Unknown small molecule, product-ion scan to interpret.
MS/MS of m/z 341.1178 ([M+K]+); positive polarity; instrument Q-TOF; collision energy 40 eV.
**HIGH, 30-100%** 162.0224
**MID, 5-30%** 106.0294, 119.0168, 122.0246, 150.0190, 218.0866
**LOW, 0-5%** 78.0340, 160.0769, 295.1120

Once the [M+K]+ adduct is accounted for, M = 341.1178 - 38.9632 = 302.1546 Da.
formula_candidates=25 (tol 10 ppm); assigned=C16H19FN4O; error=+1.2 ppm; rdbe=9
Interpreting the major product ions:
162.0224 C8H3FN2O+, loss of C8H16KN2
150.0190 C5H7KN2O+, loss of C11H12FN2
122.0246 C4H7KN2+, loss of C12H12FN2O
119.0168 C7H2FN+, loss of C9H17KN3O
78.0340 C5H4N+, loss of C11H15FKN3O
Bond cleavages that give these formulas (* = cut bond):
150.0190 *NC1CCCN(*)C1=O
Answer: C16H19FN4O, Cc1c(NC2CCCN(c3ccccc3F)C2=O)cnn1C
